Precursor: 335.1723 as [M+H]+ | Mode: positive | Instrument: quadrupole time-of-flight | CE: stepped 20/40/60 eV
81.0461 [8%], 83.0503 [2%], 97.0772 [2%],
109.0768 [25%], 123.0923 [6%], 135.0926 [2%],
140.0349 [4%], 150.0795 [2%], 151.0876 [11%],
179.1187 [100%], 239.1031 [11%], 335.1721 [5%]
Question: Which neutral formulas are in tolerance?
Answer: C16H22N4O4 (+2.7 ppm), C11H20F2N8O2 (-8.1 ppm), C21H22N2O2 (-9.3 ppm); 33 CHNOPSFCl formulas within 10 ppm
Question: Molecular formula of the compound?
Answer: C16H22N4O4
Question: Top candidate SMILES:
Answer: N(C(=O)c1cc(COC)on1)C1CCCOC1c1cnn(CC)c1
